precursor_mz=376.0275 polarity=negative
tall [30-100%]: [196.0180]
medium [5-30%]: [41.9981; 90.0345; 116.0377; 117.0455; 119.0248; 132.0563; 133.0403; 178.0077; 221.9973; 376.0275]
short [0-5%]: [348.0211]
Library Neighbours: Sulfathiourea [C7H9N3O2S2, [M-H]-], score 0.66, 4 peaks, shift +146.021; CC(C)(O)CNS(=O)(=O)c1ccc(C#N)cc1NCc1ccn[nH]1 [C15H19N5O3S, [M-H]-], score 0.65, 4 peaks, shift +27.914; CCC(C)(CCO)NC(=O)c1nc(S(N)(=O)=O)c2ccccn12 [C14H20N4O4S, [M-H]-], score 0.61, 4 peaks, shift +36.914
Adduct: [M-H]-
Candidate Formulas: C15H12ClN5O3S (-0.4 ppm), C13H13F6NOS2 (+1.3 ppm), C18H10F3NO3S (+3.8 ppm); 83 CHNOPSFCl formulas within 5 ppm
Formula: C15H12ClN5O3S
Fragments: 41.9981 CNO-
Smiles: O=C(Cc1ccc(Cl)cc1)NS(=O)(=O)c1cccc(-n2cnnn2)c1
Instrument: Orbitrap ID-X
Collision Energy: merged NCE 20/30/60
